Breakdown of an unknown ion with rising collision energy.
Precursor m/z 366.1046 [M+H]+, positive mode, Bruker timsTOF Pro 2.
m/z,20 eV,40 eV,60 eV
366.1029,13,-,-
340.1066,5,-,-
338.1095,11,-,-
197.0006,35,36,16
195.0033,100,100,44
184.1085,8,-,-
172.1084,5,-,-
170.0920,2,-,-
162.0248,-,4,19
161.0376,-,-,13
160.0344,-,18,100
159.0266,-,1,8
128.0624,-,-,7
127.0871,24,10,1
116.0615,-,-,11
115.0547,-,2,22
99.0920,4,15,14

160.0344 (C10H8S+) becomes the base peak at high energy, while 195.0033 (C10H8ClS+) holds that role at low energy.
{"fragments": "338.1095 C16H21ClN3OS+, 195.0033 C10H8ClS+, 160.0344 C10H8S+, 127.0871 C6H11N2O+, 99.0920 C5H11N2+", "formula": "C17H20ClN3O2S", "smiles": "Cc1c(CNC(=O)CN2CCN(C)C(=O)C2)sc2ccc(Cl)cc12"}
